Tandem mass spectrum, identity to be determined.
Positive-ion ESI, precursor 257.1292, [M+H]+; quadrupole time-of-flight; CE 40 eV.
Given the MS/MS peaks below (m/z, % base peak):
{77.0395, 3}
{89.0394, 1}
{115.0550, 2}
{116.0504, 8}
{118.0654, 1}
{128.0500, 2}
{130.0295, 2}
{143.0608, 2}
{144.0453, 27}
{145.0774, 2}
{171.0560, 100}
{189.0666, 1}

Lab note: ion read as [M+H]+, so M = 257.1292 - 1.0073 = 256.1219 Da.
Mass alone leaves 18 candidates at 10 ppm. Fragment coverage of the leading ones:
C6H18FN6O2P +2.5 ppm, 96%
C15H16N2O2 +2.9 ppm, 100%
C10H17ClN6 +6.3 ppm, 89%
C8H13FN8O +8.9 ppm, 99%
Parsimony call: C15H16N2O2 (+2.9 ppm, RDBE 9) beats C8H13FN8O, which covers the fragments equally but needs more heteroatom kinds.
Which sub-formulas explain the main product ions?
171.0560 C10H7N2O+, loss of C5H10O
144.0453 C9H6NO+, loss of C6H11NO
116.0504 C8H6N+, loss of C7H11NO2
What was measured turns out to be O=C(O)c1cnn(C2CCCC2)c1-c1ccccc1, i.e. C15H16N2O2.
